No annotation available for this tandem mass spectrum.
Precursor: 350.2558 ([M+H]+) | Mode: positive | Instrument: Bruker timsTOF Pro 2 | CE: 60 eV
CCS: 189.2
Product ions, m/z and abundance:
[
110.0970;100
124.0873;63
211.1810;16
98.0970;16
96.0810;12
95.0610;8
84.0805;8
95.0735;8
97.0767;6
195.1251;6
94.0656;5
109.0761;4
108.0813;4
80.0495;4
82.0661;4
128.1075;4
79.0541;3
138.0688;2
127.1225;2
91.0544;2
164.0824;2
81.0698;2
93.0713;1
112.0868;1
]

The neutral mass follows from [M+H]+ as 350.2558 - 1.0073 = 349.2485 Da.
Elemental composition C18H31N5O2 (+2.1 ppm, RDBE 6), picked from 12 formulas within 10 ppm.
Fragment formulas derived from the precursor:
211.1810 C12H23N2O+, loss of C6H9N3O
124.0873 C6H10N3+, loss of C12H22N2O2
110.0970 C7H12N+, loss of C11H20N4O2
98.0970 C6H12N+, loss of C12H20N4O2
97.0767 C5H9N2+, loss of C13H23N3O2
96.0810 C6H10N+, loss of C12H22N4O2
95.0735 C6H9N+, loss of C12H23N4O2
95.0610 C5H7N2+, loss of C13H25N3O2
84.0805 C5H10N+, loss of C13H22N4O2; tetrahydropyridinium (piperidine type)
Compound: N-[(1-{[(3,5-dimethyl-1H-pyrazol-4-yl)carbamoyl]methyl}piperidin-3-yl)methyl]-2,2-dimethylpropanamide. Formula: C18H31N5O2. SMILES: C(C)(C)(C)C(=O)NCC1CCCN(CC(=O)Nc2c(C)n[nH]c2C)C1.
The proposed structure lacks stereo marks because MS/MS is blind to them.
